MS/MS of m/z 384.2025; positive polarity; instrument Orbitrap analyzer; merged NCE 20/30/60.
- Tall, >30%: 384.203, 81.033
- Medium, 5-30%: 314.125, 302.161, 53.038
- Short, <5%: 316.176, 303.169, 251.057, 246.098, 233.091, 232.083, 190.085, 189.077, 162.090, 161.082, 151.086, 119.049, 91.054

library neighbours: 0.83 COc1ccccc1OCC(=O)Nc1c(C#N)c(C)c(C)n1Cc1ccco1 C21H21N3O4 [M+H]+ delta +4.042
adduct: [M+H]+
formula: C20H25N5O3
smiles: Cc1c(C)n2c3c(=O)n(CCC(C)C)c(=O)n(C)c3nc2n1Cc1ccco1
